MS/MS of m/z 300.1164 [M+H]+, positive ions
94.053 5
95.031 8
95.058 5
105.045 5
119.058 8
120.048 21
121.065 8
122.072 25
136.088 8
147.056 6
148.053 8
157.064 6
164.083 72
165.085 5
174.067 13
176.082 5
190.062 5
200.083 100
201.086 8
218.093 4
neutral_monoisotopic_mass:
299.1081
Formula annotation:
C13H15F2N3O3
What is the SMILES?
FC(F)COCCC(=O)Nc1cc(-c2ccc(C)o2)n[nH]1
Instrument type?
Bruker timsTOF Pro 2
Energy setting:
40 eV
CCS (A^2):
166.9
